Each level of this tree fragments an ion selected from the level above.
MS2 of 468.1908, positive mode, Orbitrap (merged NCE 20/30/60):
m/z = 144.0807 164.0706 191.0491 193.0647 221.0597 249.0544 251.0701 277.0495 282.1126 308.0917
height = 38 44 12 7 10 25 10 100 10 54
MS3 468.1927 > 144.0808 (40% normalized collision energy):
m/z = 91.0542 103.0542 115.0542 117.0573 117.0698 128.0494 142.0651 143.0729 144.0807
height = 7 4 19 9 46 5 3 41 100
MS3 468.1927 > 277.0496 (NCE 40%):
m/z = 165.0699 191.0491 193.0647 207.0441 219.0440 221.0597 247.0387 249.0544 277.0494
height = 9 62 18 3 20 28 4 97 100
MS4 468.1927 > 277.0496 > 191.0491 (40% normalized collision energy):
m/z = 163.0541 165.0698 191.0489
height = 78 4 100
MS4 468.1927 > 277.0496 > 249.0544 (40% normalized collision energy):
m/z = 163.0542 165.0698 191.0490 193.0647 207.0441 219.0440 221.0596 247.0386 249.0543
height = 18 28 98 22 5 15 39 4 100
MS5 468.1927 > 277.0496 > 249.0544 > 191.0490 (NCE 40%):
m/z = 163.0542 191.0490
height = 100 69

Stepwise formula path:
C28H26N3O4+ -(C18H16N2O4)-> C10H10N+
C28H26N3O4+ -(C11H17N3)-> C17H9O4+ -(CO)-> C16H9O3+ -(C2H2O2)-> C14H7O+
{"adduct": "[M+H]+", "formula": "C28H25N3O4", "smiles": "CN1C(=O)c2ccccc2C(C(=O)NCCc2c[nH]c3ccccc23)C1c1ccc2c(c1)OCO2"}
